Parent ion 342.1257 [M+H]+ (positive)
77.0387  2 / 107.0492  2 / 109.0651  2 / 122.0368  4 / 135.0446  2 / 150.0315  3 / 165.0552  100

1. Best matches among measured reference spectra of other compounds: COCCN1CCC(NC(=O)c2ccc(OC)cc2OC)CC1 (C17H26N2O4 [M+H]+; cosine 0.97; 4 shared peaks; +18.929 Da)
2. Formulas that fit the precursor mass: C7H19ClF3N7O3 (-1.7 ppm), C18H16FN3O3 (+2.5 ppm), C9H21FN7O2PS (-4.4 ppm), C10H21ClFN7OS (-4.9 ppm), C23H16FNO (-9.3 ppm); 64 CHNOPSFCl formulas within 10 ppm
3. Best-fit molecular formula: C18H16FN3O3
4. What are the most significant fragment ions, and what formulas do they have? 165.0552 C9H9O3+
5. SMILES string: COc1ccc(C(=O)Nc2cnn(-c3ccccc3F)c2)c(OC)c1
6. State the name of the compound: N-[1-(2-fluorophenyl)-1H-pyrazol-4-yl]-2,4-dimethoxybenzamide
7. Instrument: Bruker timsTOF Pro 2
8. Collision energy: 40 eV
9. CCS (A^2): 183.4
